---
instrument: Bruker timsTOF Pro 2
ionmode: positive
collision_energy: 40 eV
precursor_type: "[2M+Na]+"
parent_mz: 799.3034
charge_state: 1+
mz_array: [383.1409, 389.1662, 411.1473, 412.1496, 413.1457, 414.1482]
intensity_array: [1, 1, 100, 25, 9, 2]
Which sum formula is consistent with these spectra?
C19H24N4O3S
